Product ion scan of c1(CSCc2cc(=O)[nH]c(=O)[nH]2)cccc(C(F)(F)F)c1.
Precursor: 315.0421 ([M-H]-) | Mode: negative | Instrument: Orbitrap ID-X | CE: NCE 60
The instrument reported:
Large [30-100%]:
41.9980 125.0349
Medium [5-30%]:
82.0292
